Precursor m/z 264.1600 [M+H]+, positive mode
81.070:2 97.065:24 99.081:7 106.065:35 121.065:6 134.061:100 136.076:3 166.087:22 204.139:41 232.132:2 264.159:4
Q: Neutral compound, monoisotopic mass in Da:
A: 263.1521
Q: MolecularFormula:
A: C15H21NO3
Q: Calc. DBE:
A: 6
Q: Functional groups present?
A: amide, methoxy, benzene ring
Q: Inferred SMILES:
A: COC(C(=O)NC1(C)CCOCC1)c1ccccc1
Q: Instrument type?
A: Bruker timsTOF Pro 2
Q: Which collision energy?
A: 20 eV
Q: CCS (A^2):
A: 159.6
